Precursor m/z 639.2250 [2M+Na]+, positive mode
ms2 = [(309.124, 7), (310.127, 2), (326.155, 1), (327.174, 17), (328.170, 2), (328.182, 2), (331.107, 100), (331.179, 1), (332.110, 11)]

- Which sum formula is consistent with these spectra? C15H17FN2O4
- Assign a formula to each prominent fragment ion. 331.107 C15H17FN2NaO4+
- MS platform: Bruker timsTOF Pro 2
- Energy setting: 20 eV
- Collision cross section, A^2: 234.8
